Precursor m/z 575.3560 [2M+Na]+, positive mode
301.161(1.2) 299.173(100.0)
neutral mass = 276.1838
formula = C16H24N2O2
precursor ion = C32H48N4NaO4+
fragments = 299.173 C16H24N2NaO2+
instrument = Bruker timsTOF Pro 2
collision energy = 20 eV
ccs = 240.6
